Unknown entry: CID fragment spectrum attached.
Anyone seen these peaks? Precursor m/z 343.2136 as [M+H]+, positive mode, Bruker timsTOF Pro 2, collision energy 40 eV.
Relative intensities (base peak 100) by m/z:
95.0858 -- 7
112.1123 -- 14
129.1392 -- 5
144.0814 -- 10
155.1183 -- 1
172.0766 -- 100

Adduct [M+H]+ -> M = 343.2136 - 1.0073 = 342.2063 Da
33 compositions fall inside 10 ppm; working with C19H26N4O2 (+2.2 ppm; RDBE 9).
Explaining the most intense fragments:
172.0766 C11H10NO+, loss of C8H17N3O
144.0814 C10H10N+, loss of C9H17N3O2
129.1392 C7H17N2+, loss of C12H10N2O2
112.1123 C7H14N+, loss of C12H13N3O2
95.0858 C7H11+, loss of C12H16N4O2
Substructures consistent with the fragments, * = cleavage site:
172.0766 *Cc1cc2ccccc2n(C)c1=O
129.1392 *NC(CN)C1CCCC1
112.1123 *C(CN)C1CCCC1
95.0858 *CC(*)C1CCCC1
It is 3-(2-amino-1-cyclopentylethyl)-1-[(1-methyl-2-oxo-1,2-dihydroquinolin-3-yl)methyl]urea, C19H26N4O2; SMILES string Cn1c(=O)c(CNC(=O)NC(CN)C2CCCC2)cc2ccccc21.
